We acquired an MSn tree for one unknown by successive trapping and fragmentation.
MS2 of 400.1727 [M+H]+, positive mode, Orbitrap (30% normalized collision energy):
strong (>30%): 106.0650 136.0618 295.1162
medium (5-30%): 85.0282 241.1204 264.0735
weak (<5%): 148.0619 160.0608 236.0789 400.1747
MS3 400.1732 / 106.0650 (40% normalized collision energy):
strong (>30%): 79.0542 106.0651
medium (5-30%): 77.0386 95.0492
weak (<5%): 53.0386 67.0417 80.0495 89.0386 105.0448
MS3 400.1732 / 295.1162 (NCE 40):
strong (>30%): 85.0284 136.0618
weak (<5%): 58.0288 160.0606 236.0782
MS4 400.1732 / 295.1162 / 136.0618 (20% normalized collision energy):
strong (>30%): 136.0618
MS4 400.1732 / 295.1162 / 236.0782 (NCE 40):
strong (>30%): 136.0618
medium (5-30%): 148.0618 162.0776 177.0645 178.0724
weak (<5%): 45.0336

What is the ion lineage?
C18H22N7O4+, minus C11H14N6O4 gives C7H8N+
C18H22N7O4+, minus C7H7N gives C11H15N6O4+, minus C6H9NO4 gives C5H6N5+
C18H22N7O4+, minus C7H7N gives C11H15N6O4+, minus C2H5NO gives C9H10N5O3+
FORMULA	C18H21N7O4
SMILES	CNC(=O)C1OC(n2cnc3c(NCc4ccc(N)cc4)ncnc32)C(O)C1O
NAME	Ab-meca
